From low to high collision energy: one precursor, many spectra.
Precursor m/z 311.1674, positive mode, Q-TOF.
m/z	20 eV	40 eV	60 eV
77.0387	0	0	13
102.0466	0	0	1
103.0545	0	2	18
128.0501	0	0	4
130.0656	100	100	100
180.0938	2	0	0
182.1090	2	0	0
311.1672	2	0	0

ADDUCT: [M+H]+
FORMULA: C18H19FN4
SMILES: Fc1cccnc1N1CCC(NCc2cccc3[nH]ccc23)C1
